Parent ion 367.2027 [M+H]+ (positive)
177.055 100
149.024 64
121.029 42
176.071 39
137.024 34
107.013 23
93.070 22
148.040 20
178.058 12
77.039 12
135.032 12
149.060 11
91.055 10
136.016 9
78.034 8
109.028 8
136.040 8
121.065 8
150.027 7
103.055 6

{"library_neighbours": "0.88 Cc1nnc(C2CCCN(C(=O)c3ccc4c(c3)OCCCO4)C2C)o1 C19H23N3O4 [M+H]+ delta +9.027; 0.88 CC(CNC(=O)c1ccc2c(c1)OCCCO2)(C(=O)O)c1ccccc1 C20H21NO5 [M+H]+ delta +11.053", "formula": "C22H26N2O3", "fragments": "177.055 C10H9O3+; 176.071 C10H10NO2+; 149.024 C8H5O3+; 137.024 C7H5O3+; 121.029 C7H5O2+; 107.013 C6H3O2+; 93.070 C7H9+; 77.039 C6H5+", "smiles": "O=C(c1ccc2c(c1)OCCCO2)N(CC1CCCCC1)c1ccccn1", "instrument": "Bruker timsTOF Pro 2", "collision_energy": "60 eV", "ccs": "193.8"}
